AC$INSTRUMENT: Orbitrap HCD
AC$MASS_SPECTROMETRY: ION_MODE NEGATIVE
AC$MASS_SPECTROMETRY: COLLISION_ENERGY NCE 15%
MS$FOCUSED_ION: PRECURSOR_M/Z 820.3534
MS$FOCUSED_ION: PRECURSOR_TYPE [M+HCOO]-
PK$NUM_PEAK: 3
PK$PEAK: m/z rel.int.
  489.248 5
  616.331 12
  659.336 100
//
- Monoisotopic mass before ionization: 775.3550
- Neutral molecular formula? C40H53N7O5S2
- SMILES: CC(C)c1nc(CN(C)C(=O)NC(CCN2CCOCC2)C(=O)NC(CCC(Cc2ccccc2)NC(=O)OCc2cncs2)Cc2ccccc2)cs1
- Which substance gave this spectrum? Cobicistat
